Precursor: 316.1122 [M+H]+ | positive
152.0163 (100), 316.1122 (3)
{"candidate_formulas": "C9H17N9S2 (+0.3 ppm), C14H11F2N7 (+1.7 ppm), C16H17N3O2S (+2.5 ppm), C14H22NO3PS (-2.8 ppm); 23 CHNOPSFCl formulas within 5 ppm", "formula": "C16H17N3O2S", "fragments": "152.0163 C7H6NOS+", "smiles": "CNC(=O)Cc1ccc(NC(=O)c2cccnc2SC)cc1", "instrument": "Orbitrap ID-X", "collision_energy": "20% (normalized)"}
